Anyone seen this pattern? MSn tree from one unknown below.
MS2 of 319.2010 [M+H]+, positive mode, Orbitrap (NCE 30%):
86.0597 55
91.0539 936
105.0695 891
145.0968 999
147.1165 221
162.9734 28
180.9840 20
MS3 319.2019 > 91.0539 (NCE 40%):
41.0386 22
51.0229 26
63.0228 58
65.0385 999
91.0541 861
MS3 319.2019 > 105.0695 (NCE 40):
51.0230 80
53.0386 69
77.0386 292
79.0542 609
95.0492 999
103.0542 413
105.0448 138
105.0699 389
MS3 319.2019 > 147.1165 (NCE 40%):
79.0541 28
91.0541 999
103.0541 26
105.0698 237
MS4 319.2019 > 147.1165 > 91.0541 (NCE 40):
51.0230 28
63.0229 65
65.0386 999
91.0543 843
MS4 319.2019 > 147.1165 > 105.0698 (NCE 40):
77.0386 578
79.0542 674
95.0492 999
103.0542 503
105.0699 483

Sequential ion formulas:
C18H27N2O3+ -(C11H20N2O3)-> C7H7+
C18H27N2O3+ -(C10H18N2O3)-> C8H9+
C18H27N2O3+ -(C7H12N2O3)-> C11H15+ -(C4H8)-> C7H7+
C18H27N2O3+ -(C7H12N2O3)-> C11H15+ -(C3H6)-> C8H9+
Formula	C18H26N2O3
Smiles	CNC(=O)C1CN(C(=O)C(Cc2ccccc2)C(C)C)CCO1
